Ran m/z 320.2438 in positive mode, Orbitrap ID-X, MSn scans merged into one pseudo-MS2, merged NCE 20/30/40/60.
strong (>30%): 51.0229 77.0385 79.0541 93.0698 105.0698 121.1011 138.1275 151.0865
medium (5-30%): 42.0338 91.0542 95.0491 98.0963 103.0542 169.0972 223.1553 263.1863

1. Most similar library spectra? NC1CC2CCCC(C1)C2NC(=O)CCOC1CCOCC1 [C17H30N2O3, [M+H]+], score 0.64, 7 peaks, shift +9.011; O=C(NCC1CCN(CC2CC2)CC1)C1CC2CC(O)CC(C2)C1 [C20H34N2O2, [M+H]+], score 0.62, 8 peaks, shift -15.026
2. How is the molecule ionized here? [M+H]+
3. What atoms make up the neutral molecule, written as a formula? C17H29N5O
4. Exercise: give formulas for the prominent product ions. 223.1553 C11H19N4O+, 151.0865 C8H11N2O+, 138.1275 C9H16N+, 121.1011 C9H13+, 93.0698 C7H9+, 79.0541 C6H7+, 77.0385 C6H5+, 51.0229 C4H3+
5. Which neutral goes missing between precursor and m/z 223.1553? C6H11N
6. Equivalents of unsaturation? 6
7. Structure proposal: CC1(C)CC(=NNC(=O)c2cc(C(C)(C)C)[nH]n2)CC(C)(C)N1
